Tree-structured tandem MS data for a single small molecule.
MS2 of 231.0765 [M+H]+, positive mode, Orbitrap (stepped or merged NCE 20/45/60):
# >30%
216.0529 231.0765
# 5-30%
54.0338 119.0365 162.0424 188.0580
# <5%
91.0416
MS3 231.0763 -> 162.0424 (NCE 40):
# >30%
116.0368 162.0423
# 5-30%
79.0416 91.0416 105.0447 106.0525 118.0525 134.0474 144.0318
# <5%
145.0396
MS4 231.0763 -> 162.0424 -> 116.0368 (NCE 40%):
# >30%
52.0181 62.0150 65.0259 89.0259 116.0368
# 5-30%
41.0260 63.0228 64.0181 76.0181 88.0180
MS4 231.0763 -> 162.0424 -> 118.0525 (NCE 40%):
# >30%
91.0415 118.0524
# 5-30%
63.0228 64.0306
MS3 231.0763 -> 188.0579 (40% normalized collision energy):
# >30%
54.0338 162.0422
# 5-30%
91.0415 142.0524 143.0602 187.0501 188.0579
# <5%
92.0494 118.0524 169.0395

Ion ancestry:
C12H11N2O3+ -(C2H3O)-> C10H8N2O2+
Question: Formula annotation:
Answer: C12H10N2O3
Question: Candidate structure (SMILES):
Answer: COc1ccccc1-c1ncc(C(=O)O)cn1
